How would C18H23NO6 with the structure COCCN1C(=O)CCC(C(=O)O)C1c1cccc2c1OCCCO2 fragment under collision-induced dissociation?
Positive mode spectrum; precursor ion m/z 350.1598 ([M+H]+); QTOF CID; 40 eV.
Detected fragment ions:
m/z (Th) = 131.050; 147.044; 161.061; 163.076; 175.040; 187.040; 187.076; 189.092; 215.071; 229.050; 229.087; 256.098; 257.085; 258.113; 274.145; 300.124
int = 0.05; 0.02; 0.03; 0.02; 0.03; 0.08; 0.03; 0.26; 1.00; 0.02; 0.09; 0.03; 0.04; 0.03; 0.05; 0.37
assignment = C9H7O+; C9H7O2+; C10H9O2+; C10H11O2+; C10H7O3+; C11H7O3+; C12H11O2+; C12H13O2+; C13H11O3+; C13H9O4+; C14H13O3+; C15H14NO3+; -; C15H16NO3+; C16H20NO3+; C17H18NO4+
Ion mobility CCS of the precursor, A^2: 176.9
